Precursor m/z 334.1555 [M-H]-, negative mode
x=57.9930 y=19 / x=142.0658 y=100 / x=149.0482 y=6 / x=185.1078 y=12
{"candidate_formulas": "C20H21N3O2 (-1.8 ppm), C11H23FN7O2P (-2.1 ppm), C13H18FN9O (+2.8 ppm); 18 CHNOPSFCl formulas within 5 ppm", "formula": "C20H21N3O2", "class": "Indoles and derivatives / N-alkylindoles", "name": "Tubastatin A", "smiles": "CN1CCc2c(c3ccccc3n2Cc2ccc(C(=O)NO)cc2)C1", "instrument": "Orbitrap ID-X", "collision_energy": "NCE 60%"}
